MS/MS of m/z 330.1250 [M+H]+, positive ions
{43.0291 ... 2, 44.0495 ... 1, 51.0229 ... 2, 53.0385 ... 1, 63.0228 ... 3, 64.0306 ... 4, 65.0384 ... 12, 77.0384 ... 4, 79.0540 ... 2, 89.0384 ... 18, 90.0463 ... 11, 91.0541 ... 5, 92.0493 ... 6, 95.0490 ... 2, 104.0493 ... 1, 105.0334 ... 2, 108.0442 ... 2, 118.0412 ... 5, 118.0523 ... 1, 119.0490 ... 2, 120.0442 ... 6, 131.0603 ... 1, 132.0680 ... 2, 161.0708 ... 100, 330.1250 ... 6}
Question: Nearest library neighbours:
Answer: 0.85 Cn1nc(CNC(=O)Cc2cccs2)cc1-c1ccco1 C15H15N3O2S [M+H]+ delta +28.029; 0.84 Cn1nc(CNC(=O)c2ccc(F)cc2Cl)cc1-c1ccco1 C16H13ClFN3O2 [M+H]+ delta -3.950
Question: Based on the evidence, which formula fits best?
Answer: C17H16FN3O3
Question: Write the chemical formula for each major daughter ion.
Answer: 161.0708 C9H9N2O+; 120.0442 C7H6NO+; 91.0541 C7H7+; 89.0384 C7H5+; 77.0384 C6H5+; 65.0384 C5H5+; 63.0228 C5H3+
Question: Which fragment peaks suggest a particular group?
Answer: 77.0384 = phenyl
Question: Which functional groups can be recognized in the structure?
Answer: amide, benzene ring, furan, pyrazole, aryl fluoride
Question: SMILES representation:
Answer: c1(F)ccccc1OCC(=O)NCc1cc(-c2ccco2)n(C)n1
Question: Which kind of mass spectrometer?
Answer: Orbitrap ID-X, MSn scans merged into one pseudo-MS2
Question: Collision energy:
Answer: NCE 20/30/40/60 merged
